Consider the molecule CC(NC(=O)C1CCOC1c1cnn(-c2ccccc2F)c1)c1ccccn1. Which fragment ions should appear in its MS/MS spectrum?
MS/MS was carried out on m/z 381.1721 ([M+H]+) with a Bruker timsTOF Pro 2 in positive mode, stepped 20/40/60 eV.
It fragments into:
78.034 Th / 8 = C5H4N+, 94.066 Th / 2 = C6H8N+, 97.029 Th / 5 = C5H5O2+, 106.066 Th / 100 = C7H8N+, 122.041 Th / 4, 123.092 Th / 11 = C7H11N2+, 149.072 Th / 46, 175.068 Th / 3 = C10H8FN2+, 215.098 Th / 2 = C13H12FN2+, 219.114 Th / 9 = C12H15N2O2+, 233.109 Th / 17 = C13H14FN2O+, 259.088 Th / 6 = C14H12FN2O2+, 381.172 Th / 17 = C21H22FN4O2+
CCS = 178.1
